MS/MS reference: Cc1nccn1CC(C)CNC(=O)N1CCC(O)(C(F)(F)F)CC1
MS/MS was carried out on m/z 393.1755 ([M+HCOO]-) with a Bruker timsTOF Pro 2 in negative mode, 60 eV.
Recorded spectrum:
x = [81.046,178.099,69.034,207.126,68.996,180.116]
rel_int = [100,14,5,5,5,3]
assignment = ["C4H5N2-","C9H12N3O-","C4H5O-","C10H15N4O-","CF3-",""]
Ion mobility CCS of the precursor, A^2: 185.0
